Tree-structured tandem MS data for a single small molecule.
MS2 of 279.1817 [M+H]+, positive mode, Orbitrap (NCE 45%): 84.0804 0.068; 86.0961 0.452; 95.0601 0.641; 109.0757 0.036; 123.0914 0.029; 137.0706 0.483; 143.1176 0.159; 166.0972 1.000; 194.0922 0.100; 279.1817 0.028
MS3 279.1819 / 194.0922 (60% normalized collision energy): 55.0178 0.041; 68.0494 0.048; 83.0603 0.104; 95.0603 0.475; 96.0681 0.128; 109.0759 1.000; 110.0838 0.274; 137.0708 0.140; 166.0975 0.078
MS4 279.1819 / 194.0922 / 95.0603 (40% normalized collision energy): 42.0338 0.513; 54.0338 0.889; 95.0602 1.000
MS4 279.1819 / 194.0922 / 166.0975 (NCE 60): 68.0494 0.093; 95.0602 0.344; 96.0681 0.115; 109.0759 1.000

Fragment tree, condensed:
C14H23N4O2+, minus C5H11N gives C9H12N3O2+, minus C4H5NO2 gives C5H7N2+
C14H23N4O2+, minus C5H11N gives C9H12N3O2+, minus CO gives C8H12N3O+
Formula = C14H22N4O2
Smiles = Cn1cncc1CCC(=O)NCC(=O)N1CCCCC1
